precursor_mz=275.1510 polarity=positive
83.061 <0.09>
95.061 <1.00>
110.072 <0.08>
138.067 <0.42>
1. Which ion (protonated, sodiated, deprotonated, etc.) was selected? [M+H]+
2. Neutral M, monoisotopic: 274.1430
3. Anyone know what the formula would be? C14H18N4O2
4. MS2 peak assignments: 138.067 C6H8N3O+, 95.061 C5H7N2+, 83.061 C4H7N2+
5. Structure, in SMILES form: O=C(NCCOc1ccccc1)NCc1ccnn1C
6. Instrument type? Bruker timsTOF Pro 2
7. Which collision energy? 40 eV
8. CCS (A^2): 163.9
